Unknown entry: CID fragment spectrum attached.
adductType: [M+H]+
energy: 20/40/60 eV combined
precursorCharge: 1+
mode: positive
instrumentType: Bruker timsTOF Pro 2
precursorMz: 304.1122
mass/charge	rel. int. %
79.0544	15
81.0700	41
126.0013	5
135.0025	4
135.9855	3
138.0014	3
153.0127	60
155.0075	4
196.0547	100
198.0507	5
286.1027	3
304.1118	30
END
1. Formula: C15H17N3O2S
2. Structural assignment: c12ccsc1c(=O)[nH]c(CN(C)C(=O)C1CC=CCC1)n2
